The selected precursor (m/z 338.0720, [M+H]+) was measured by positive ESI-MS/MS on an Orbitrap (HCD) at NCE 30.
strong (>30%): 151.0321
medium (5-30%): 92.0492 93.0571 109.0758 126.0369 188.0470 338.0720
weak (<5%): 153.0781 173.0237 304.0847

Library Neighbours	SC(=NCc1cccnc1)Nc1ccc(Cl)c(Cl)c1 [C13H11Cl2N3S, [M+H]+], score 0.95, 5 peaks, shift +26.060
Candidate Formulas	C21H8FN3O (-1.2 ppm), C9H17F2NO8S (+1.3 ppm), C15H16ClN3O2S (-1.3 ppm), C8H16ClN9S2 (-3.4 ppm), C11H17FN3O4PS (-4.2 ppm); 47 CHNOPSFCl formulas within 5 ppm
Formula	C15H16ClN3O2S
Fragments	188.0470 C8H11ClNO2+, 151.0321 C7H7N2S+, 109.0758 C6H9N2+, 93.0571 C6H7N+, 92.0492 C6H6N+
Smiles	COc1cc(NC(=S)NCc2cccnc2)c(OC)cc1Cl
